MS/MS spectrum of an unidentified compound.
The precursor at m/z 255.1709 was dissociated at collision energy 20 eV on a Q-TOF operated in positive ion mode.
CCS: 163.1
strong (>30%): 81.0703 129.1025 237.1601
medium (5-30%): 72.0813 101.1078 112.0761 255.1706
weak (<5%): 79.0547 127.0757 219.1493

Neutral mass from [M+H]+: 255.1709 - 1.0073 = 254.1636 Da.
My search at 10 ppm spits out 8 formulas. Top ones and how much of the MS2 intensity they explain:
C10H23FN2O4 -2.2 ppm, 25%
C13H22N2O3 +2.3 ppm, 98%
C7H23N6O2P +6.3 ppm, 67%
C11H19FN6 -7.5 ppm, 34%
Best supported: C13H22N2O3, mass error +2.3 ppm, RDBE 4.
Interpretation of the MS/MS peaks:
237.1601 C13H21N2O2+, loss of water (H2O)
129.1025 C6H13N2O+, loss of C7H10O2
112.0761 C6H10NO+, loss of C7H13NO2
101.1078 C5H13N2+, loss of C8H10O3
81.0703 C6H9+, loss of C7H14N2O3
The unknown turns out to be N-(4,4-dimethyl-2-oxopyrrolidin-3-yl)-4-hydroxycyclohexane-1-carboxamide; its formula is C13H22N2O3 and its SMILES is CC1(C)CNC(=O)C1NC(=O)C1CCC(O)CC1.
